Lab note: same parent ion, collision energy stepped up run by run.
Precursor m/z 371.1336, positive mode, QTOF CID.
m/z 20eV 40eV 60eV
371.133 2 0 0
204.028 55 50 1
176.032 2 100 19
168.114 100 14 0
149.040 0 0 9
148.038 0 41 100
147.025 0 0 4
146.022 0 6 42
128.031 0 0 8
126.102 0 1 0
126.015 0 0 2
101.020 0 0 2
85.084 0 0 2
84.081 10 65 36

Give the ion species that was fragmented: [M+H]+. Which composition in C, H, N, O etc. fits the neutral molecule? C16H17F3N4O3. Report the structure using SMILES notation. Cc1nc(C2CCCCN2C(=O)Cn2cccc(C(F)(F)F)c2=O)no1.
